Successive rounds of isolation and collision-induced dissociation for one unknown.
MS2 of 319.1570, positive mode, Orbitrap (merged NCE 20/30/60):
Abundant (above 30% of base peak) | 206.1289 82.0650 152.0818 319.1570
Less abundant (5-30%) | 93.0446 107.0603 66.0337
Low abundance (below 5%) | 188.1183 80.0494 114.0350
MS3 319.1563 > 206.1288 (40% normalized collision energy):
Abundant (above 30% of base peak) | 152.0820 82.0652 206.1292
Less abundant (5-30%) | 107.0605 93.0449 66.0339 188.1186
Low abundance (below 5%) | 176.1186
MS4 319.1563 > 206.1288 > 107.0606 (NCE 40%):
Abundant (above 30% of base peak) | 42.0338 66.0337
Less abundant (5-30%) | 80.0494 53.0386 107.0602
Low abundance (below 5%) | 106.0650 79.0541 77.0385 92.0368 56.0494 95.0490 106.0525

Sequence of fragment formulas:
C16H20FN4O2+ -(C5H4FNO)-> C11H16N3O+ -(C5H9NO)-> C6H7N2+
Question: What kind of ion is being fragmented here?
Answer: [M+H]+
Question: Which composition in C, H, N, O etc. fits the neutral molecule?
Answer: C16H19FN4O2
Question: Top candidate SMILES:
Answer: Cc1cc(N2CCC(Oc3ncccc3F)CC2)nc(CO)n1
